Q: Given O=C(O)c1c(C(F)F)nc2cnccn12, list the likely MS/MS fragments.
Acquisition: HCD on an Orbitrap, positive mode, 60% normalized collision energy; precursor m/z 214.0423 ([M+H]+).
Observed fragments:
strong (>30%): 97.0395 52.0181
medium (5-30%): 79.0289 91.0289 146.0348 [C7H4N3O+] 118.0398 [C6H4N3+] 174.0299 [C8H4N3O2+] 150.0461 [C7H5FN3+] 64.0180
weak (<5%): 67.0289 123.0352 164.0456 [C7H6N3O2+] 55.0177 72.0242 130.0399 [C7H4N3+]
